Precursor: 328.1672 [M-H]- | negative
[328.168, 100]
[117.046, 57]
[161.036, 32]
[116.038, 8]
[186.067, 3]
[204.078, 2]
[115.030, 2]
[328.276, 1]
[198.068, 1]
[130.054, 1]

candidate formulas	C18H23N3O3 (+1.6 ppm), C16H28NO4P (-3.4 ppm), C18H26ClF2N (+7.0 ppm); 35 CHNOPSFCl formulas within 10 ppm
formula	C18H23N3O3
groups	amide; methoxy; benzene ring; morpholine; imidazole
smiles	COC1CCCC1C1COCCN1C(=O)c1cccc2[nH]cnc12
instrument	Bruker timsTOF Pro 2
collision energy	20/40/60 eV combined
ccs	176.7
